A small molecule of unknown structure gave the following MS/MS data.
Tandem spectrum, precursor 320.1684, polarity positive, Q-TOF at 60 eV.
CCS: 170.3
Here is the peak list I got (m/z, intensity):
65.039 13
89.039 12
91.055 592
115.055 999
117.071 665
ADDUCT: [M+H]+
NEUTRAL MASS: 319.1606
PRECURSOR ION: C18H26NO2S+
FRAGMENTS: 117.071 C9H9+, 115.055 C9H7+, 91.055 C7H7+
DIAGNOSTIC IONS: 91.055 = benzyl/tropylium
FORMULA: C18H25NO2S
RDBE: 7
GROUPS: amide, benzene ring, piperidine
SMILES: CC1CCN(C(=O)C(C)S(=O)CC=Cc2ccccc2)CC1
